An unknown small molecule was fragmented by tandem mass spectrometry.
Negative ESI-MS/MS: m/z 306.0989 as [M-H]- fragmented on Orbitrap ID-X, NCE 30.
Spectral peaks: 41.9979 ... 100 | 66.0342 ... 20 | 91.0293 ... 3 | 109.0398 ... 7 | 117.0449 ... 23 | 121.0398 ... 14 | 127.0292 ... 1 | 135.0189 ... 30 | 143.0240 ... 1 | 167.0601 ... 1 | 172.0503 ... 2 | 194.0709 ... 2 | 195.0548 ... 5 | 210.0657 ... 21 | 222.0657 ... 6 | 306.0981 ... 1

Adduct [M-H]- -> M = 306.0989 + 1.0073 = 307.1062 Da
Only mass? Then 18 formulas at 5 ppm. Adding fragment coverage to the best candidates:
C11H13F4N5O +1.8 ppm, 85%
C8H14F5N5O2 -1.9 ppm, 66%
C16H13N5O2 -2.4 ppm, 100%
C8H15ClFN9O -3.4 ppm, 86%
C10H18ClN5O4 +4.7 ppm, 70%
The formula C16H13N5O2 best accounts for the observed fragments, at -2.4 ppm and RDBE 13.
Key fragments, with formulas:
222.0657 C13H8N3O-, loss of C3H4N2O
210.0657 C12H8N3O-, loss of C4H4N2O
121.0398 C6H5N2O-, loss of C10H7N3O
117.0449 C7H5N2-, loss of C9H7N3O2
109.0398 C5H5N2O-, loss of C11H7N3O
66.0342 C4H4N-, loss of C12H8N4O2
41.9979 CNO-, loss of C15H12N4O; cyanate
Annotated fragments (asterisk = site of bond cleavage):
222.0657 *Cn1cccc1C(=O)Nc1cccc(C#N)c1
210.0657 *n1cccc1C(=O)Nc1cccc(C#N)c1
121.0398 *Cn1cccc1C(=O)N*
117.0449 *Nc1cccc(C#N)c1
The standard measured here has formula C16H13N5O2 and structure Cc1nc(Cn2cccc2C(=O)Nc2cccc(C#N)c2)no1.
